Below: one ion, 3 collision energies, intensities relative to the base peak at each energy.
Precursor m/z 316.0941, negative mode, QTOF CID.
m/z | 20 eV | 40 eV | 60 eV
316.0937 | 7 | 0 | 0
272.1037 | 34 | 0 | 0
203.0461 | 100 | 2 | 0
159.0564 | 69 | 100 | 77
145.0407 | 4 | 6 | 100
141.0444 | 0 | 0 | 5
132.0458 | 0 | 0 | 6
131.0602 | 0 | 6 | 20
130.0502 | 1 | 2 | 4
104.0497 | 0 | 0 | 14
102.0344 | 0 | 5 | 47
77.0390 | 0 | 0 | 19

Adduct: [M-H]-
Fragments: 272.1037 C14H14N3O3-; 159.0564 C9H7N2O-; 145.0407 C8H5N2O-; 131.0602 C8H7N2-
Formula: C15H15N3O5
Smiles: c1ccc2c(=O)n(CC(=O)N3CCOCC3C(=O)O)cnc2c1
Name: 4-[2-(4-oxo-3,4-dihydroquinazolin-3-yl)acetyl]morpholine-3-carboxylic acid
